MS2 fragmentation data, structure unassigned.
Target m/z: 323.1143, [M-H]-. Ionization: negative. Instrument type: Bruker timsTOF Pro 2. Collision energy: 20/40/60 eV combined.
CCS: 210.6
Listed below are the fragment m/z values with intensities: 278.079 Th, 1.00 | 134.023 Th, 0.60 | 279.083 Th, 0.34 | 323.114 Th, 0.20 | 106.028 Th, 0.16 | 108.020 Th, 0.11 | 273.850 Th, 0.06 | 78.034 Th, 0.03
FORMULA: C17H16N4O3
SMILES: O=C(Nc1ccc(OCCO)cc1)c1ccc(-n2cnnc2)cc1
